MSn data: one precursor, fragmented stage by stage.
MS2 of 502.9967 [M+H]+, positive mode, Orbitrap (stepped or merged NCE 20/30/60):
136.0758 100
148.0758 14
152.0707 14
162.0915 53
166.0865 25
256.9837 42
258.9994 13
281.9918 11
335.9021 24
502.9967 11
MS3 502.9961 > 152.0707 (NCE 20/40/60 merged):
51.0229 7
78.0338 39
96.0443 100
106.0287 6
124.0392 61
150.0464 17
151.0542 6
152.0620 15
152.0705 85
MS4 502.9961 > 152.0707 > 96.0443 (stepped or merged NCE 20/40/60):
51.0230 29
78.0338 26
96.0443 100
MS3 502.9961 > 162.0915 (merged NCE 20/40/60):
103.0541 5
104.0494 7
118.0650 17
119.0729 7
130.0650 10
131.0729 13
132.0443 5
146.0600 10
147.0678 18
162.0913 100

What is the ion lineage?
C22H21Br2N2O2+ -(C14H11Br2N)-> C8H10NO2+ -(C3H4O)-> C5H6NO+
C22H21Br2N2O2+ -(C12H9Br2NO)-> C10H12NO+
{"formula": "C22H20Br2N2O2", "smiles": "COc1cccc(NCC(O)Cn2c3ccc(Br)cc3c3cc(Br)ccc32)c1", "name": "P7C3-OMe"}
